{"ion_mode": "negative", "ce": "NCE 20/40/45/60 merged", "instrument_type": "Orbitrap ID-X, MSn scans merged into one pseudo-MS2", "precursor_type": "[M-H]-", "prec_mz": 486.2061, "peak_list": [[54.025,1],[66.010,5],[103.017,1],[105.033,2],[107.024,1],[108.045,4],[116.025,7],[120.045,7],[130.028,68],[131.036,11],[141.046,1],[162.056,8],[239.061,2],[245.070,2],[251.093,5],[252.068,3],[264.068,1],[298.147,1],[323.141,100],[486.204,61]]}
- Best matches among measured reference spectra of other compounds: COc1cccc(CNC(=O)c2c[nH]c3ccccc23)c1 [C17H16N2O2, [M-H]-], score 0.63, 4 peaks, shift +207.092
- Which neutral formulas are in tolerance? C26H26FN7O2 (+0.4 ppm), C18H36ClFN5O5P (+1.5 ppm), C22H31F6NO4 (-4.8 ppm); 115 CHNOPSFCl formulas within 5 ppm
- Provide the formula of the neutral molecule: C26H26FN7O2
- Annotate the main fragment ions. 323.141 C17H16FN6-, 162.056 C9H8NO2-, 131.036 C6H3N4-
- Class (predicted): Piperazines
- Library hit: Avitinib
- Which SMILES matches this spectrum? C=CC(=O)Nc1cccc(Oc2nc(Nc3ccc(N4CCN(C)CC4)c(F)c3)nc3[nH]ccc23)c1
